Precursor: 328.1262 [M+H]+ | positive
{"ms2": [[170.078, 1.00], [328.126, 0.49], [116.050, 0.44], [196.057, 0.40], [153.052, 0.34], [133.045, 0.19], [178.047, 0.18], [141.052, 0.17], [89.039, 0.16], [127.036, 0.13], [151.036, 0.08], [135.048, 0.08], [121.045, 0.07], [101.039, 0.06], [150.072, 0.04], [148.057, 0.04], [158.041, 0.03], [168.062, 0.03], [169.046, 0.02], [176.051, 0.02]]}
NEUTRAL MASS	327.1183
FORMULA	C18H15F2N3O
NAME	N-[(3-cyanophenyl)methyl]-5,8-difluoro-1,2,3,4-tetrahydroisoquinoline-2-carboxamide
SMILES	N#Cc1cccc(CNC(=O)N2CCc3c(F)ccc(F)c3C2)c1
INSTRUMENT	Bruker timsTOF Pro 2
COLLISION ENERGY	stepped 20/40/60 eV
CCS	180.8
